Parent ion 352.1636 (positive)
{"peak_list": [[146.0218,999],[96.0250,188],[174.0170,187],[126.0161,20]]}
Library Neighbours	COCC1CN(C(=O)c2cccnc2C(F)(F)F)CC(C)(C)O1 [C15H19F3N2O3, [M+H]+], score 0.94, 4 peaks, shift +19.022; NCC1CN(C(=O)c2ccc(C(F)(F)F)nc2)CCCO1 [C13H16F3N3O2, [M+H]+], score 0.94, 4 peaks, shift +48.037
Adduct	[M+Na]+
Formula	C18H23N3O3
Precursor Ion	C18H23N3NaO3+
Smiles	CC(C)Oc1ccc(NC(=O)c2ncoc2C2CCNCC2)cc1
Instrument	Bruker timsTOF Pro 2
Collision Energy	60 eV
Ccs	178.4
